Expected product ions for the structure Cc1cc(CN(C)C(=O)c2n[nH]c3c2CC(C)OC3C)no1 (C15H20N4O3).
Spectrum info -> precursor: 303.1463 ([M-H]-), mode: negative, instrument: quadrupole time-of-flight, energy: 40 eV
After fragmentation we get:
strong (>30%): 82.0307 [C4H4NO-]
medium (5-30%): 107.0615 [C6H7N2-] 164.0838 [C8H10N3O-]
weak (<5%): 174.0677 [C9H8N3O-]
Collision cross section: 176.7
